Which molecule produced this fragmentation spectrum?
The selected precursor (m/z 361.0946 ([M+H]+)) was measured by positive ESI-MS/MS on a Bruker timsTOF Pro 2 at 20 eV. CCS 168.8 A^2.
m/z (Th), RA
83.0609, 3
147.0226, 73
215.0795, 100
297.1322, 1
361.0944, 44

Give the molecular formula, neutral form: C14H15F3N4O2S. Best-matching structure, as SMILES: C(F)(F)(F)CN1CCN(S(=O)(=O)c2cnn(C)c2)c2ccccc21.
